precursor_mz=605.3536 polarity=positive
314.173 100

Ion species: [2M+Na]+. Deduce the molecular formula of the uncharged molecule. C17H25NO3. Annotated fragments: 314.173 C17H25NNaO3+. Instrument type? Bruker timsTOF Pro 2. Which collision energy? 20 eV. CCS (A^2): 248.5.
